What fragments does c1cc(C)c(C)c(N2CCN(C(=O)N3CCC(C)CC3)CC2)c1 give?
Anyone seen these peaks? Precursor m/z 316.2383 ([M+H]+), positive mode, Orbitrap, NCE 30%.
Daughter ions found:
Major, over 30%: 126.0912 [C7H12NO+]
Moderate, 5 to 30%: 55.0541 [C4H7+],83.0854 [C6H11+],217.1337 [C13H17N2O+],316.2384 [C19H30N3O+]
Minor, up to 5%: 84.0806 [C5H10N+],137.0708 [C7H9N2O+]
